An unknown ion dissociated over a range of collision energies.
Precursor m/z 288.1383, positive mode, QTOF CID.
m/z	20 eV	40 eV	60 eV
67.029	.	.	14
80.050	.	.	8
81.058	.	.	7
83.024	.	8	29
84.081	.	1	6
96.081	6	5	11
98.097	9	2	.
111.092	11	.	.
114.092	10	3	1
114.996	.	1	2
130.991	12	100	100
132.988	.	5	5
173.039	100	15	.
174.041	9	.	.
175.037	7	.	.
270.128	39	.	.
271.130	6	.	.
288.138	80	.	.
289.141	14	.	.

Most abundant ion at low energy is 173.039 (C6H9N2O2S+); at high energy it is 130.991 (C3H3N2O2S+).
Name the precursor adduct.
[M+H]+
From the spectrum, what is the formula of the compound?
C12H21N3O3S
Can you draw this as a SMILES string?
CC1CN(S(=O)(=O)c2cnn(C(C)C)c2)CC1CO
